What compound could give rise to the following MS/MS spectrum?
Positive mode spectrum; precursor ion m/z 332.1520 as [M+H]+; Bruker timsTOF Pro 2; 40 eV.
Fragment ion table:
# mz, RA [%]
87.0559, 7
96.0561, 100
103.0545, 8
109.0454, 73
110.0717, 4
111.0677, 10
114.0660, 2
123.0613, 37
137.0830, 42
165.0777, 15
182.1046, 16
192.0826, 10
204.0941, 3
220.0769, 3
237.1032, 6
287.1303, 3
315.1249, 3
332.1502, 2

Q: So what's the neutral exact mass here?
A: 331.1445
Q: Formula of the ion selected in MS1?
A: C16H19FN5O2+
Q: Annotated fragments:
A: 123.0613 C8H8F+; 109.0454 C7H6F+; 96.0561 C4H6N3+
Q: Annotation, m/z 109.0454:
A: C7H6F+
Q: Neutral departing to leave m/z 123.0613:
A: C8H11N5O2
Q: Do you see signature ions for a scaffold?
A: 109.0454 = fluorobenzyl
Q: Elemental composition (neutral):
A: C16H18FN5O2
Q: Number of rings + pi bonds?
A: 10
Q: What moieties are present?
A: amide; benzene ring; aryl fluoride
Q: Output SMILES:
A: Cc1nnc2n1CC(C(N)=O)N(C(=O)CCc1ccc(F)cc1)C2
Q: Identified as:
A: 7-[3-(4-fluorophenyl)propanoyl]-3-methyl-5H,6H,7H,8H-[1,2,4]triazolo[4,3-a]pyrazine-6-carboxamide
